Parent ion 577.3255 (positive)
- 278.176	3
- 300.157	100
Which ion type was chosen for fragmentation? [2M+Na]+. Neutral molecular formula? C16H23NO3. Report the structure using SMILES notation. COCC1CCC1NC(=O)Cc1cccc(COC)c1. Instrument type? Bruker timsTOF Pro 2. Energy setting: 20/40/60 eV combined. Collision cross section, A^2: 232.3.
